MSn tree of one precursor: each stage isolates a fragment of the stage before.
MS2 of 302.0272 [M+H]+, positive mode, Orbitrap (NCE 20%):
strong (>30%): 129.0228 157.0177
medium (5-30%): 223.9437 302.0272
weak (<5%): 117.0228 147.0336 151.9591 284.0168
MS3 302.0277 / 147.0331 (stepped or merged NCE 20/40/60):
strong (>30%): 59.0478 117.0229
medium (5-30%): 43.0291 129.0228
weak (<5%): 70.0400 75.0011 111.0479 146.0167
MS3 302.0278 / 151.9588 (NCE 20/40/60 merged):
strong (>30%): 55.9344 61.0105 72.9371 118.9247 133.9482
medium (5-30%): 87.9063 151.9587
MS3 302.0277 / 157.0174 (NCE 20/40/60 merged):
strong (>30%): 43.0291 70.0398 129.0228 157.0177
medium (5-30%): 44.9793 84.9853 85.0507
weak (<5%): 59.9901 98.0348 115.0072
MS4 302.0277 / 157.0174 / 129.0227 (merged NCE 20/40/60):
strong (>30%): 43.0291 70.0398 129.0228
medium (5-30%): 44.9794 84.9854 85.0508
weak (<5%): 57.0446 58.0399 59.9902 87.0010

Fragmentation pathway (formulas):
C10H10ClFN5OS+, minus C6H5ClFN gives C4H5N4OS+, minus CO gives C3H5N4S+
Question: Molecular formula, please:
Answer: C10H9ClFN5OS
Question: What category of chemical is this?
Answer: Benzenoids > Benzene and substituted derivatives > Anilides
Question: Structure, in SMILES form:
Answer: Nc1nc(SCC(=O)Nc2ccc(F)c(Cl)c2)n[nH]1
